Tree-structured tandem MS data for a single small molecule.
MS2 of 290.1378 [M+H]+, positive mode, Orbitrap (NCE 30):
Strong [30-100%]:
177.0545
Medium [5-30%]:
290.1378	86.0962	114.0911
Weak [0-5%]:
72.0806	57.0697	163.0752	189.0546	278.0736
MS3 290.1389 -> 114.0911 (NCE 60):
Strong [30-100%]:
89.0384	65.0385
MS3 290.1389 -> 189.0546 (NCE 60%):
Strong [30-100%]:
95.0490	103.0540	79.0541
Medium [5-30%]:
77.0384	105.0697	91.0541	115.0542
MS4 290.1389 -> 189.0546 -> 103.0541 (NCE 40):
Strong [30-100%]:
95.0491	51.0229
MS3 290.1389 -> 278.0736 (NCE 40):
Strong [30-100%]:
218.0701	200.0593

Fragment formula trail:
C16H20NO4+ -(C10H8O3)-> C6H12NO+
C16H20NO4+ -(C5H11NO)-> C11H9O3+ -(C3H2O3)-> C8H7+
1. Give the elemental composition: C16H19NO4
2. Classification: Coumarins and derivatives
3. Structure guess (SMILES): Cc1cc(=O)oc2cc(OCC(=O)NCC(C)C)ccc12
